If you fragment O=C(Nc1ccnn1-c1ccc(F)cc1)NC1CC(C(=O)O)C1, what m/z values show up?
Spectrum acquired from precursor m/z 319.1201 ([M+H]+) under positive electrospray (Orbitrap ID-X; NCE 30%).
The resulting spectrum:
above 30% of base peak:
178.0775	204.0566
5-30%:
151.0665
below 5%:
137.0509	124.0556
